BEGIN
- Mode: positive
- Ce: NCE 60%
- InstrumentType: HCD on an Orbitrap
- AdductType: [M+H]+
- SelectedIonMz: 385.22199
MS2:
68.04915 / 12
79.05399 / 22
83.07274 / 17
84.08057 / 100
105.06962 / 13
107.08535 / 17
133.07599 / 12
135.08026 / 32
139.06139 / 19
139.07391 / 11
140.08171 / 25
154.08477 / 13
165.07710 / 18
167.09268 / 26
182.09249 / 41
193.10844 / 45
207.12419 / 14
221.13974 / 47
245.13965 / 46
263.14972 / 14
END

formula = C21H28N4O3
smiles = c1cc(CC)ccc1OCC(=O)Nc1cnn(CC)c(=O)c1N1CCCCC1
name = N-[1-ETHYL-6-OXO-5-(PIPERIDIN-1-YL)-1,6-DIHYDROPYRIDAZIN-4-YL]-2-(4-ETHYLPHENOXY)ACETAMIDE
